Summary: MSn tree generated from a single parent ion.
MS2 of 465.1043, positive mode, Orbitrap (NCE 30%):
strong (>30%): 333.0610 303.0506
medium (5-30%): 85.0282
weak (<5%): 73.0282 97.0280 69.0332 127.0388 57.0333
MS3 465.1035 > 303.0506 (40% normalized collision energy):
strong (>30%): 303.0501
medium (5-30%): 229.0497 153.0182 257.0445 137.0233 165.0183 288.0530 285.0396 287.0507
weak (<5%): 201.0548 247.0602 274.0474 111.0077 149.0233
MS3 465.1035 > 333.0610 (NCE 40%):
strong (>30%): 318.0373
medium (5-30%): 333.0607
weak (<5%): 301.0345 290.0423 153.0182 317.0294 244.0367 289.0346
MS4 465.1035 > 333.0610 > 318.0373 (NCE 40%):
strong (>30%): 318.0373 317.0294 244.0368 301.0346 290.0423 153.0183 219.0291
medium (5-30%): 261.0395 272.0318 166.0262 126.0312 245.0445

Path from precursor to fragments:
C21H21O12+ -(C6H10O5)-> C15H11O7+
C21H21O12+ -(C5H8O4)-> C16H13O8+ -(CH3)-> C15H10O8+
Q: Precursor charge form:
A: [M+H]+
Q: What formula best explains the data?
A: C21H20O12
Q: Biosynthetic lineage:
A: Shikimates and Phenylpropanoids / Flavonoids / Flavonols
Q: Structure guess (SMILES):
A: O=c1c(O)c(-c2ccc(O)c(OC3OC(CO)C(O)C(O)C3O)c2)oc2cc(O)cc(O)c12
Q: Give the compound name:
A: quercetin-3'-glucoside
